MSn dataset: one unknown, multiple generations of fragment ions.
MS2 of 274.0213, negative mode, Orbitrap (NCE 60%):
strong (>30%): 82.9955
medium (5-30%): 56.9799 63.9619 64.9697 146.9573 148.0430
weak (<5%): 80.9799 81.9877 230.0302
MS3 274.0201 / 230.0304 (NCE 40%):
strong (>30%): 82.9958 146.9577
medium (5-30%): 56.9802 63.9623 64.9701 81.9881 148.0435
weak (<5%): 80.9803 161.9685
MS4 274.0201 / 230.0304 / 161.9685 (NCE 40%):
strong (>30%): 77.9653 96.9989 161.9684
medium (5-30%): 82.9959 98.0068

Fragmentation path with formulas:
C10H12NO4S2-, minus CO2 gives C9H12NO2S2-, minus C5H8 gives C4H4NO2S2-
ADDUCT: [M-H]-
FORMULA: C10H13NO4S2
SMILES: O=C(O)c1cc(S(=O)(=O)N2CCCCC2)cs1
